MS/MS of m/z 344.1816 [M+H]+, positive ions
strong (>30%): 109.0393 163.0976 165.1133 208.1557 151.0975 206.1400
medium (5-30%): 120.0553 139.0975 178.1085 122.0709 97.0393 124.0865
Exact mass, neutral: 343.1757. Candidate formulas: C13H27F2N3O3S (+0.6 ppm), C13H25ClF3N5 (-2.1 ppm), C16H21N7O2 (-3.9 ppm), C18H24F3NO2 (-4.6 ppm), C13H30NO7P (-4.9 ppm); 20 CHNOPSFCl formulas within 5 ppm. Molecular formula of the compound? C16H21N7O2. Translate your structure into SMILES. CN(C)c1ccc(N2CCN(C(=O)COc3ncccn3)CC2)nn1. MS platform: Orbitrap ID-X. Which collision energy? NCE 60.
